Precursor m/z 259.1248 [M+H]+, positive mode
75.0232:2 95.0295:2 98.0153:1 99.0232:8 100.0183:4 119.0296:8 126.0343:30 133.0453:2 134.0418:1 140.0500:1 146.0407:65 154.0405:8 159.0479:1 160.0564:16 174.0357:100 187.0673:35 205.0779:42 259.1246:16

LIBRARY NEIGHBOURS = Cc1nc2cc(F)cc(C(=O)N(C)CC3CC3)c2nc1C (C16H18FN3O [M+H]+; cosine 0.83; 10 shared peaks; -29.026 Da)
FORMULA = C15H15FN2O
PRECURSOR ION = C15H16FN2O+
FRAGMENTS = 205.0779 C11H10FN2O+; 174.0357 C10H5FNO+; 146.0407 C9H5FN+
SMILES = CN(CC1CC1)C(=O)c1cc(F)cc2cccnc12
INSTRUMENT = Bruker timsTOF Pro 2
COLLISION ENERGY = 20/40/60 eV combined
CCS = 155.6
